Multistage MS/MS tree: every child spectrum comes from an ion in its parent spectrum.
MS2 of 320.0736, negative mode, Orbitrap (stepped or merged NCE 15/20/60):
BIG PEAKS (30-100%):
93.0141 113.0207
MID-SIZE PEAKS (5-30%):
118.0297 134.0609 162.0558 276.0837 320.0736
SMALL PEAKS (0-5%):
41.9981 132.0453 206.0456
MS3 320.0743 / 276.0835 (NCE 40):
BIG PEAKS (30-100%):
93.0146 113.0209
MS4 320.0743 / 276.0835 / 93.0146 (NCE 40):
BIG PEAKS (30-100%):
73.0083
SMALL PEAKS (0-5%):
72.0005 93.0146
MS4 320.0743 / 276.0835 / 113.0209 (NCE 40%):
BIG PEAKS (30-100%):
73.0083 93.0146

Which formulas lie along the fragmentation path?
C16H12F2NO4-, minus CO2 gives C15H12F2NO2-, minus C9H10FNO2 gives C6H2F-
C16H12F2NO4-, minus CO2 gives C15H12F2NO2-, minus C9H9NO2 gives C6H3F2-
Anyone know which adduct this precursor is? [M-H]-
Top-ranked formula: C16H13F2NO4
Assigned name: 4-{[(2,5-difluorophenyl)formamido]methyl}-2-methoxybenzoic acid
Structure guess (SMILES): COc1cc(CNC(=O)c2cc(F)ccc2F)ccc1C(=O)O
